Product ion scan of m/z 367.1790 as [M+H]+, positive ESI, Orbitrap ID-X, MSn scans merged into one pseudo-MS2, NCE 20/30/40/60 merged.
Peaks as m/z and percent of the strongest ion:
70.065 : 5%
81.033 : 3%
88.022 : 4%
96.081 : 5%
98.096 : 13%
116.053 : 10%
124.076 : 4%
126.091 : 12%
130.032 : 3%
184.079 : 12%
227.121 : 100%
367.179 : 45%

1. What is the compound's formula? C17H26N4O3S
2. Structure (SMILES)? O=C(C1CCCN(Cc2nnc(C3CCOC3)o2)C1)N1CCSCC1
